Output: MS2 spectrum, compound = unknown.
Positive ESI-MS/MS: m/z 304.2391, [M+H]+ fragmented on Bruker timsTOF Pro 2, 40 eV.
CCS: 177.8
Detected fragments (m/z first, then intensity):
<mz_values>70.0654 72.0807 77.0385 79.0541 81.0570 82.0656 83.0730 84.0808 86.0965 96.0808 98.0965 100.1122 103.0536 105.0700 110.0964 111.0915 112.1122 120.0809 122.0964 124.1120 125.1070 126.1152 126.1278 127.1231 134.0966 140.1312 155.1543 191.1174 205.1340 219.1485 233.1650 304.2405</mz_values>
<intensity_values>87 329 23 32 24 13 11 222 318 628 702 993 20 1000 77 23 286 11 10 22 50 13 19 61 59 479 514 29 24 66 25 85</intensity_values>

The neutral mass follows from [M+H]+ as 304.2391 - 1.0073 = 303.2318 Da.
Considering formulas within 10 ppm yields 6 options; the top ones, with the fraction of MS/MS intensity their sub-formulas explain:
C15H30FN3O2 -1.3 ppm, 79%
C18H29N3O +2.5 ppm, 100%
C11H26FN9 +7.6 ppm, 82%
C15H33N3OS -8.6 ppm, 79%
Formula C18H29N3O matches the most product ion signal (+2.5 ppm, 6 rings plus double bonds).
With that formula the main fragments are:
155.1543 C9H19N2+, loss of C9H11NO
105.0700 C8H9+, loss of C10H21N3O
100.1122 C6H14N+, loss of C12H16N2O
98.0965 C6H12N+, loss of C12H18N2O
96.0808 C6H10N+, loss of C12H20N2O
Fragmentation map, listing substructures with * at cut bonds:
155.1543 *CN1CCCN(CC)CC1C
105.0700 *Cc1cccc(C)c1
Answer: C18H29N3O, CCN1CCCN(CC(=O)NCc2cccc(C)c2)C(C)C1
